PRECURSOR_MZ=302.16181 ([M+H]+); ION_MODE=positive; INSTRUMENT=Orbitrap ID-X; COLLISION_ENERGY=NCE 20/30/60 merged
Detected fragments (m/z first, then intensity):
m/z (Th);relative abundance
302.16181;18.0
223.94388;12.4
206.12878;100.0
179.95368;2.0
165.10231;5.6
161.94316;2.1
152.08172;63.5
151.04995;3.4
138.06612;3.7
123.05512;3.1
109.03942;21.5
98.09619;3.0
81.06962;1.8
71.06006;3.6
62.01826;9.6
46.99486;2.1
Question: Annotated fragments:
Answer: 206.12878 C11H16N3O+; 165.10231 C9H13N2O+; 152.08172 C7H10N3O+; 138.06612 C6H8N3O+; 109.03942 C5H5N2O+
Question: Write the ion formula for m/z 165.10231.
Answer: C9H13N2O+
Question: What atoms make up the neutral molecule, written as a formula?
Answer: C15H19N5O2
Question: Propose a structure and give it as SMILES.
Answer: Cn1cnc(N2CCCC(COc3ncccn3)C2)cc1=O
